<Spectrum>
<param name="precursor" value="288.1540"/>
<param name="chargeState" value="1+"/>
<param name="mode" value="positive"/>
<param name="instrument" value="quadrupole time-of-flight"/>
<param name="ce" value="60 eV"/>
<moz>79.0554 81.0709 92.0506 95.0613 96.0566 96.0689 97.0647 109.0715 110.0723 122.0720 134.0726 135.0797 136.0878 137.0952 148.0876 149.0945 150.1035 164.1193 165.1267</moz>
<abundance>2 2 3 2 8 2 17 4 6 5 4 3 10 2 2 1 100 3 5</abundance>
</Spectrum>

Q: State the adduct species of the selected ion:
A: [M+H]+
Q: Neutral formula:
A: C16H21N3S
Q: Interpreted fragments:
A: 150.1035 C8H12N3+; 136.0878 C7H10N3+; 97.0647 C4H7N3+
Q: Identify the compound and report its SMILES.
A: Cc1ccc(SCc2nnc3n2CC(C)(C)CC3)cc1
